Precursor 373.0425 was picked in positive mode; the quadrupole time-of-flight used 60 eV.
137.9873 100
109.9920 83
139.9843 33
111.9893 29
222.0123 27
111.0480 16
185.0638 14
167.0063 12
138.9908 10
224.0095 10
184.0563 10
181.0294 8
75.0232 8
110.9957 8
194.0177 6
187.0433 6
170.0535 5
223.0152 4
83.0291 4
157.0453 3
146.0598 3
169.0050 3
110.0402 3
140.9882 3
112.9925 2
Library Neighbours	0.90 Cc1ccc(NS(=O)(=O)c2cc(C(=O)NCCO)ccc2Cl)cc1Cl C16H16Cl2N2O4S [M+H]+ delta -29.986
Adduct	[M+H]+
Candidate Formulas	C16H9F5N2OS (-0.9 ppm), C15H14ClFN2O4S (+1.5 ppm), C14H3F3N8O2 (+5.7 ppm), C15H15Cl2FN4S (-7.1 ppm), C10H18Cl2F3N2O3P (-8.6 ppm); 195 CHNOPSFCl formulas within 10 ppm
Formula	C15H14ClFN2O4S
Fragments	146.0598 C9H8NO+; 75.0232 C6H3+
Rdbe	9
Smiles	O=C(NCCO)c1ccc(Cl)c(S(=O)(=O)Nc2ccc(F)cc2)c1
